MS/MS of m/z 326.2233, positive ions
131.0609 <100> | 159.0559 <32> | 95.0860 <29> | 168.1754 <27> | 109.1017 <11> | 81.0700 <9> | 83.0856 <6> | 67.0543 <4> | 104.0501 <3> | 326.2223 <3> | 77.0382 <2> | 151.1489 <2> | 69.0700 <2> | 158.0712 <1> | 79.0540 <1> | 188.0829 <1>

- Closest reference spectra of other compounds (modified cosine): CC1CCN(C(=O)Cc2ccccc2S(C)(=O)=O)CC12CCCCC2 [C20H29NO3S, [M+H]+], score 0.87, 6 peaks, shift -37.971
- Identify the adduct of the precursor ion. [M+H]+
- Monoisotopic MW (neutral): 325.2154
- Candidate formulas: C12H29ClFN7 (+1.0 ppm), C20H27N3O (+1.9 ppm), C10H25F2N9O (+3.1 ppm); 16 CHNOPSFCl formulas within 10 ppm
- Identify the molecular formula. C20H27N3O
- What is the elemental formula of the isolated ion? C20H28N3O+
- Identify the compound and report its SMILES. O=C(Cc1n[nH]c2ccccc12)N1CCCC1CC1CCCCC1
- Title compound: 1-[2-(cyclohexylmethyl)pyrrolidin-1-yl]-2-(1H-indazol-3-yl)ethan-1-one
- MS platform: Bruker timsTOF Pro 2
- Collision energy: 40 eV
- CCS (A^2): 184.3
